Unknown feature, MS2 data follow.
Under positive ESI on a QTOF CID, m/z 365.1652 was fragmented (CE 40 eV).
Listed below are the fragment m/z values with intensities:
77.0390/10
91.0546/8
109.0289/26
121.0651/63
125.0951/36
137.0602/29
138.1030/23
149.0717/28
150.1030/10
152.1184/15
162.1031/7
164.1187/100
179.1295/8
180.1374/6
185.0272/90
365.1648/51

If [M+H]+ is correct, the neutral compound is 365.1652 - 1.0073 = 364.1579 Da.
76 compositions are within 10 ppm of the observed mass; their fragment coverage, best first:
C17H22ClFN6 +0.2 ppm, 100%
C10H24N10OS2 +0.9 ppm, 100%
C12H19F3N8O2 -1.1 ppm, 100%
C15H18F2N8O +2.1 ppm, 100%
C17H24N4O3S +2.8 ppm, 100%
Coverage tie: C17H24N4O3S and C17H22ClFN6. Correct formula C17H24N4O3S, mass error +2.8 ppm, RDBE 8.
Identify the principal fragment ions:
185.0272 C8H9O3S+, loss of C9H16N4
164.1187 C9H14N3+, loss of C8H11NO3S
152.1184 C8H14N3+, loss of C9H11NO3S
150.1030 C8H12N3+, loss of C9H13NO3S
138.1030 C7H12N3+, loss of C10H13NO3S
121.0651 C8H9O+, loss of C9H16N4O2S
77.0390 C6H5+, loss of C11H20N4O3S; phenyl
Formula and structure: C17H24N4O3S; n1nc(C(C)C)n2c1CCC(NS(=O)(=O)c1ccc(OCC)cc1)C2
